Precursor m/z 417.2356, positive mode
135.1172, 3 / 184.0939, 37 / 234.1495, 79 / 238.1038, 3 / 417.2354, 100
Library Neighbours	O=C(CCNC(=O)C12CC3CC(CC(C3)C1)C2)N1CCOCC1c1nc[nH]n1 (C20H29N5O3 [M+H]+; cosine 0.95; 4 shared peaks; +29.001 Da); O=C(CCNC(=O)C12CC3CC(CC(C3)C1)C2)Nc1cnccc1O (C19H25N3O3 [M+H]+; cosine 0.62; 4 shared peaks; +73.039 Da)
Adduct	[M+H]+
Formula	C24H30F2N2O2
Rdbe	10
Smiles	O=C(CCNC(=O)C12CC3CC(CC(C3)C1)C2)N(Cc1c(F)cccc1F)C1CC1
Name	3-[(adamantan-1-yl)formamido]-N-cyclopropyl-N-[(2,6-difluorophenyl)methyl]propanamide
Instrument	Bruker timsTOF Pro 2
Collision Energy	20 eV
Ccs	203.2
